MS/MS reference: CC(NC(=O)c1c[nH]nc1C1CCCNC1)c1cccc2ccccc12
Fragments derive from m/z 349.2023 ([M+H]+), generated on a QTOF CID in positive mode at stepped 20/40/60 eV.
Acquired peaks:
medium (5–30 %) | 153.0704 154.0778 195.1247 129.0703 133.0766 115.0549 127.0548
large (> 30 %) | 155.0858 349.2033 178.0981
CCS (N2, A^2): 183.5
